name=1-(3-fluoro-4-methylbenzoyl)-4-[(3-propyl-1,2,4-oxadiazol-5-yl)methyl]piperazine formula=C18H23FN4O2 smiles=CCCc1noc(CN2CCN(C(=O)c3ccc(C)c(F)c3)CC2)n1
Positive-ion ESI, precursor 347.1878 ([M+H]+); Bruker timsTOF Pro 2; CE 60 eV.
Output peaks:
83.0293 9
109.0451 86
137.0400 100
CCS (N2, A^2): 191.8
